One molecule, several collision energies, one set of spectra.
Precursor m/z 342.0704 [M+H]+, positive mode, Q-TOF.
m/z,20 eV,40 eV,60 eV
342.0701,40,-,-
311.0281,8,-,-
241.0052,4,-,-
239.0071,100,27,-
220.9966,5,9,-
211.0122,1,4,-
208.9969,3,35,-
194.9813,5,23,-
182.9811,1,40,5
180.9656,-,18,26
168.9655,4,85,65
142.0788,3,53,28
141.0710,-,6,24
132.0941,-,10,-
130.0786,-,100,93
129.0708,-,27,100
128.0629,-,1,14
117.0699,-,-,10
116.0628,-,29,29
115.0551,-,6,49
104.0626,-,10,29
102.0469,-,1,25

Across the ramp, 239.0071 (C11H12BrO+) is the base peak at the low end and 129.0708 (C10H9+) at the high end.
Formula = C15H20BrNO3
Smiles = CN(CCO)C(=O)C1(c2cccc(Br)c2)CCOCC1
